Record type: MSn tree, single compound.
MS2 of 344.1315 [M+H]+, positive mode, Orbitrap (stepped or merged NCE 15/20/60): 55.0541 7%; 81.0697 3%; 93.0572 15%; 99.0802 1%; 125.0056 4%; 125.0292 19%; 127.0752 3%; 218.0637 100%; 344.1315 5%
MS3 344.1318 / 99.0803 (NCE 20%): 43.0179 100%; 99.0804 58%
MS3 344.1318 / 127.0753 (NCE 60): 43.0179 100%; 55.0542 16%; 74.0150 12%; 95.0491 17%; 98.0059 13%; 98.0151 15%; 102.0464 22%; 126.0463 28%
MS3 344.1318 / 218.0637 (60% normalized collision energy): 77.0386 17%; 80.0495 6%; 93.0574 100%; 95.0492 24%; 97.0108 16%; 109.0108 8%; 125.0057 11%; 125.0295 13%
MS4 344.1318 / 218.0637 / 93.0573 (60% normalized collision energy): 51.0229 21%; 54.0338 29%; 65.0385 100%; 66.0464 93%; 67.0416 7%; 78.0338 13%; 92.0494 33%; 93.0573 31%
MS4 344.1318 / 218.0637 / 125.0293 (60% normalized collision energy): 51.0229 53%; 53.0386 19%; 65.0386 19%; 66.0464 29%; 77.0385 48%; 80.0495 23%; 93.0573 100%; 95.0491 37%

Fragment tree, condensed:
C19H22NO3S+, minus C13H11NO2S gives C6H11O+
C19H22NO3S+, minus C12H11NOS gives C7H11O2+
C19H22NO3S+, minus C7H10O2 gives C12H12NOS+, minus C6H5O gives C6H7NS+
1. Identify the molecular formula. C19H21NO3S
2. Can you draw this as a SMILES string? CC1CC(C(=O)N=S(=O)(c2ccccc2)c2ccccc2)CCO1
